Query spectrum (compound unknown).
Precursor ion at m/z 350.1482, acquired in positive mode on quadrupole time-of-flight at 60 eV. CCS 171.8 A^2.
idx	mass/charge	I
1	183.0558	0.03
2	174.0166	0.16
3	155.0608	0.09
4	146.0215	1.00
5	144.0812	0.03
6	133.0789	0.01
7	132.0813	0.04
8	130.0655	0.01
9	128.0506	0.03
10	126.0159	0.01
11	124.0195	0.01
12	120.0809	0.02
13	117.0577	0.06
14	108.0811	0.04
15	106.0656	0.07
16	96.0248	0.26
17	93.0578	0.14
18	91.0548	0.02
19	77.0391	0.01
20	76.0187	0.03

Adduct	[M+H]+
Precursor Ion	C18H19F3N3O+
Fragments	174.0166 C7H3F3NO+, 146.0215 C6H3F3N+, 93.0578 C6H7N+
Formula	C18H18F3N3O
Rdbe	10
Smiles	CN(c1ccccc1)C1CCN(C(=O)c2cccnc2C(F)(F)F)C1
Name	N-methyl-N-phenyl-1-[2-(trifluoromethyl)pyridine-3-carbonyl]pyrrolidin-3-amine
